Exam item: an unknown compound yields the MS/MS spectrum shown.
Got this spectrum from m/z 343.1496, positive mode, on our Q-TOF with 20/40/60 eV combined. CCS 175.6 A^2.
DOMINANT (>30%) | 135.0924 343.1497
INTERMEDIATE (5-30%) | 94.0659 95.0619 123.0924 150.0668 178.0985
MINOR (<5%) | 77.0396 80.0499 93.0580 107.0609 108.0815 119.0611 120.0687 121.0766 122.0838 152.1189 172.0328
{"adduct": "[M+H]+", "formula": "C14H17F3N6O", "smiles": "Cn1cc(NC(=O)NCc2cc(C3CC3)nn2C)c(C(F)(F)F)n1"}
